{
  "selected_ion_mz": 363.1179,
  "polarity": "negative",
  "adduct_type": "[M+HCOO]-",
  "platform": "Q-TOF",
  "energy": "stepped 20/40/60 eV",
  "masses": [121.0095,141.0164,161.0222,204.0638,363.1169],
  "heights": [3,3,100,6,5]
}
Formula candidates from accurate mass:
C14H17F3N2O3 (+1.8 ppm), C9H18N8O3S (-8.0 ppm), C11H21F3N2O3S (-8.8 ppm); 55 CHNOPSFCl formulas within 10 ppm
From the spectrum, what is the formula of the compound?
C14H17F3N2O3
Formula, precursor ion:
C15H18F3N2O5-
Predicted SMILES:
O=C(NCCOc1ccc(C(F)(F)F)cc1)NC1CCOC1
